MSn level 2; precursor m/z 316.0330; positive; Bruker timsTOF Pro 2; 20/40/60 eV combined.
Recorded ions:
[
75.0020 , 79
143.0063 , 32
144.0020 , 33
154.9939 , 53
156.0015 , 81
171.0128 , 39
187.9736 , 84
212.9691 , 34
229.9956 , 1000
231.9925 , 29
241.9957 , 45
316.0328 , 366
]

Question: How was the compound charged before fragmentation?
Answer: [M+H]+
Question: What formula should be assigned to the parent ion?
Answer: C12H12ClFN3O2S+
Question: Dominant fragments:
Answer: 241.9957 C9H6ClFN3S+; 229.9956 C8H6ClFN3S+; 212.9691 C8H3ClFN2S+
Question: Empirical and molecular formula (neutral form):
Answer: C12H11ClFN3O2S
Question: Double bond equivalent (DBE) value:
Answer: 8
Question: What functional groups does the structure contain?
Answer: amide; methoxy; benzene ring; aryl fluoride; aryl chloride
Question: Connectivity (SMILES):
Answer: COCCC(=O)Nc1nnc(-c2c(F)cccc2Cl)s1
